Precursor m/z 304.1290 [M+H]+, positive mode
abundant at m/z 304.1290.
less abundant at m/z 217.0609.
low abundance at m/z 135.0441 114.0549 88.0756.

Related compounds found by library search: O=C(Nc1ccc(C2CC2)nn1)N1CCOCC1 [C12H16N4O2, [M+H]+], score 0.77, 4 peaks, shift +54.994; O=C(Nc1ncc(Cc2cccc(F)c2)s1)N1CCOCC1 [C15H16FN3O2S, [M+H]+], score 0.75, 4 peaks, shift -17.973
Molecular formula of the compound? C15H17N3O4
Any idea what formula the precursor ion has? C15H18N3O4+
Fragmentation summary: 217.0609 C11H9N2O3+; 114.0549 C5H8NO2+; 88.0756 C4H10NO+
Give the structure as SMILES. COc1ccc(-c2nnc(CC(=O)N3CCOCC3)o2)cc1
Any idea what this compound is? 2-[5-(4-METHOXYPHENYL)-1,3,4-OXADIAZOL-2-YL]-1-(MORPHOLIN-4-YL)ETHAN-1-ONE
Which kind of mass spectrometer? Orbitrap ID-X
Collision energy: 20% (normalized)
